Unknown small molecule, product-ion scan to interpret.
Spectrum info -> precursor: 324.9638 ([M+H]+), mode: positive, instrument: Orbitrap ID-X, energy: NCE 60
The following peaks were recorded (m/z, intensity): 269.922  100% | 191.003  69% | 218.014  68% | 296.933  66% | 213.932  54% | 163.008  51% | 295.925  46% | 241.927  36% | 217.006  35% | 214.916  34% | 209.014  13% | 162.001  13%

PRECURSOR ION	C12H10BrN2O2S+
FRAGMENTS	296.933 C10H6BrN2O2S+; 295.925 C10H5BrN2O2S+; 218.014 C10H6N2O2S+
NEUTRAL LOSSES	C2H4 (ethylene) to 296.933
FORMULA	C12H9BrN2O2S
RDBE	9
GROUPS	benzene ring; thiophene; pyrimidine; aryl bromide
SMILES	CCOc1c(Br)ccc2c1sc1nc[nH]c(=O)c12
NAME	7-bromo-8-ethoxy[1]benzothieno[2,3-d]pyrimidin-4(3H)-one
